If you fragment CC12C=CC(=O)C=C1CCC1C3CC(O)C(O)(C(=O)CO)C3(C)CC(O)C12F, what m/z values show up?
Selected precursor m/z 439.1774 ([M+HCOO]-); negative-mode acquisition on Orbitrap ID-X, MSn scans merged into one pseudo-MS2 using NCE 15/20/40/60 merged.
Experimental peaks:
44.9978:3
121.0657:4
123.0449:3
174.0319:4
178.0632:3
190.0630:3
237.0916:2
277.0860:6
281.1172:2
291.1018:4
292.1097:5
307.1329:4
309.1121:3
310.1200:13
325.1433:29
345.1491:100
363.1596:79
375.1598:2
393.1704:56
439.1759:4
